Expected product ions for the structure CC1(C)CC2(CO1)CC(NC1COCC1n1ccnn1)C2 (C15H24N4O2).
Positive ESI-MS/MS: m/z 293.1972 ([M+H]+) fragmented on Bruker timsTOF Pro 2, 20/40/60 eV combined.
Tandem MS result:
{"mzs": [293.197, 127.087, 126.079, 93.070, 121.102, 155.094, 77.039, 69.070, 79.054, 91.054, 265.192, 81.070, 95.086, 105.070, 86.060, 97.065],
 "intensities": [1000, 315, 276, 227, 177, 172, 164, 151, 103, 99, 93, 66, 57, 56, 54, 52],
 "assignment": ["C15H25N4O2+", "", "", "C7H9+", "C9H13+", "C6H11N4O+", "C6H5+", "C5H9+", "C6H7+", "C7H7+", "", "C6H9+", "C7H11+", "C8H9+", "C4H8NO+", "C6H9O+"]}
Collision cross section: 173.9
